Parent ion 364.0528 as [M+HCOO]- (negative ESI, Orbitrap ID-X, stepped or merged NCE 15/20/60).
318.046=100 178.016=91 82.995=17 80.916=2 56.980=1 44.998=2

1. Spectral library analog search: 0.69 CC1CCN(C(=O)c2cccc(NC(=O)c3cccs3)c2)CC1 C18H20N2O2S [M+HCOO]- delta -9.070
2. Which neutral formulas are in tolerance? C15H14ClN3OS (0.0 ppm), C8H13F3N3O5P (+0.3 ppm), C14H14N3O2PS (+0.5 ppm), C8H13F4N5S2 (-0.8 ppm), C13H16ClFNO3P (+1.8 ppm); 33 CHNOPSFCl formulas within 5 ppm
3. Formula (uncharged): C15H14ClN3OS
4. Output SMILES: OC(CCNc1ncnc2ccc(Cl)cc12)c1ccsc1
